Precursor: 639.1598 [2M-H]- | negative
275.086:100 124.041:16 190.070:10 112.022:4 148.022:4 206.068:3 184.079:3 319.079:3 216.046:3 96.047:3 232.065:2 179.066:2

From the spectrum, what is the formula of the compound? C15H16N2O4S
Deduce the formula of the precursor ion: C30H31N4O8S2-
RDBE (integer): 9
2D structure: Cc1nc2c(s1)C(N(C)C(=O)c1cc(C(=O)O)co1)CCC2
MS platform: Bruker timsTOF Pro 2
Which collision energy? 60 eV
Collision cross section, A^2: 241.9
